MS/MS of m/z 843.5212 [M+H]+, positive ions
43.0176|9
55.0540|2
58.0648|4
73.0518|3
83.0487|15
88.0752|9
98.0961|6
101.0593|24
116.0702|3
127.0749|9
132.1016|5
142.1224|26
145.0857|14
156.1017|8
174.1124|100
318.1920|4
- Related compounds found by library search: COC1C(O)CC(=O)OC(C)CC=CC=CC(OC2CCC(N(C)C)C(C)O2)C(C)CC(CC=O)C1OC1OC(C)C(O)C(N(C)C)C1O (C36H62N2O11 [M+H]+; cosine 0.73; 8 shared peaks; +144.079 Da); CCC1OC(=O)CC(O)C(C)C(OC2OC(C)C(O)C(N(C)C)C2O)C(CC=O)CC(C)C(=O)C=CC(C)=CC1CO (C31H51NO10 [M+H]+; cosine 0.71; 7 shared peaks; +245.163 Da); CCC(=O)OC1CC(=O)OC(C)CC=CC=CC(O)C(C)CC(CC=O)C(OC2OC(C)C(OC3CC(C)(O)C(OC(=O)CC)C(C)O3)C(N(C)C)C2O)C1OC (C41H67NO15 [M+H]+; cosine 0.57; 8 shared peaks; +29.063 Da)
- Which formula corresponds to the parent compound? C43H74N2O14
- Main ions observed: 174.1124 C8H16NO3+, 142.1224 C8H16NO+, 101.0593 C5H9O2+
- Best-matching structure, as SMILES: COC1C(O)CC(=O)OC(C)CC=CC=CC(OC2CCC(N(C)C)C(C)O2)C(C)CC(CC=O)C1OC1OC(C)C(OC2CC(C)(O)C(O)C(C)O2)C(N(C)C)C1O
- Name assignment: Spiramycin
- Has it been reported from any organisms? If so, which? Streptomyces ambofaciens, Streptomyces albofaciens
- Instrument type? Orbitrap ID-X
- Collision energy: merged NCE 20/30/60
